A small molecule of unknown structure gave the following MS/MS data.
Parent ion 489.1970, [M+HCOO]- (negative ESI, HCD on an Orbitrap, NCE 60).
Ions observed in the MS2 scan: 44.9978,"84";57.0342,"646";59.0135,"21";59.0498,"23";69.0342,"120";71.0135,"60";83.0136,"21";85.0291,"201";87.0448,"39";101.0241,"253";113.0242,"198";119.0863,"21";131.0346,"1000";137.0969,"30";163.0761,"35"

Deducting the [M+HCOO]- adduct from the precursor gives 489.1970 - 44.9982 = 444.1988 Da.
Even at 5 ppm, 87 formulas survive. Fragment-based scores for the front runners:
C26H34ClO2P +0.7 ppm, 100%
C20H27F3N4O4 +0.8 ppm, 100%
C15H25FN10O5 -1.2 ppm, 100%
C18H24N10O4 +1.3 ppm, 100%
C21H32O10 -1.7 ppm, 100%
Candidate C21H32O10 preferred (-1.7 ppm, RDBE 6); candidates such as C18H24N10O4 achieve the same coverage only with more heteroatom kinds.
Fragment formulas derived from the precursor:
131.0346 C5H7O4-, loss of C17H26O8
113.0242 C5H5O3-, loss of C17H28O9
101.0241 C4H5O3-, loss of C18H28O9
85.0291 C4H5O2-, loss of C18H28O10
57.0342 C3H5O-, loss of C19H28O11
Predicted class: Lipids and lipid-like molecules > Prenol lipids > Sesquiterpenoids
Answer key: challenge-189 (C21H32O10); SMILES C1C(OC(=O)C(=C)C(O)CO)C(C(=C)C(=O)OC)C(O)C2C(O)(CO)CCC(O)C12C
Stereochemistry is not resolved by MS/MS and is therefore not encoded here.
